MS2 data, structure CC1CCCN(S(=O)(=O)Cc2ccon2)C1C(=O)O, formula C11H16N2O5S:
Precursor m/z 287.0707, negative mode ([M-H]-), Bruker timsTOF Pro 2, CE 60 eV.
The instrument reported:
142.088:100[C7H12NO2-] 82.029:53[C4H4NO-] 68.014:42[C3H2NO-] 63.962:22[O2S-] 79.957:11[O3S-] 145.991:3[C4H4NO3S-]
CCS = 158.1
